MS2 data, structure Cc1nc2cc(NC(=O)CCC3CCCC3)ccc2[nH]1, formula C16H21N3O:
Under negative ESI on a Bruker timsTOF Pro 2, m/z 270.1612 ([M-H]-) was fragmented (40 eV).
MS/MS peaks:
130.054 28 C8H6N2-
131.050 52
145.065 999
146.072 595 C8H8N3-
156.057 26 C9H6N3-
157.077 34
172.052 66 C9H6N3O-
252.151 69 C16H18N3-
270.162 450 C16H20N3O-
CCS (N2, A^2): 170.0
